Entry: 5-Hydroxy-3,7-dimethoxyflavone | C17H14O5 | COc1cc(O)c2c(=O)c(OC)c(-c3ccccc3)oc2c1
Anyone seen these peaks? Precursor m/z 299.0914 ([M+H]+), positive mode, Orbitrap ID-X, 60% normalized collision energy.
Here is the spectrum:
[283.0606, 1.00] "C16H11O5+"
[255.0653, 0.30] "C15H11O4+"
[241.0497, 0.26] "C14H9O4+"
[284.0684, 0.19] "C16H12O5+"
[256.0732, 0.14] "C15H12O4+"
[213.0547, 0.14]
[105.0332, 0.11]
[227.0704, 0.07] "C14H11O3+"
[150.0309, 0.05]
[268.0369, 0.04] "C15H8O5+"
[197.0598, 0.04]
[151.0385, 0.03]
